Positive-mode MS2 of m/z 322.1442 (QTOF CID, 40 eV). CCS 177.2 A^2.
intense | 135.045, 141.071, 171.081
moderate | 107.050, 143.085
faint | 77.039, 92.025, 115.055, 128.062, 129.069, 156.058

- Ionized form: [M+H]+
- Write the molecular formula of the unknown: C20H19NO3
- Which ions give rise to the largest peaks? 171.081 C12H11O+; 143.085 C11H11+; 141.071 C11H9+; 135.045 C8H7O2+; 107.050 C7H7O+
- Can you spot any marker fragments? 135.045 = methylenedioxybenzyl or methoxybenzoyl; 77.039 = phenyl
- Candidate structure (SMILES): COc1ccc(C(=O)NCc2c(OC)ccc3ccccc23)cc1
- Name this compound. 4-methoxy-N-[(2-methoxynaphthalen-1-yl)methyl]benzamide
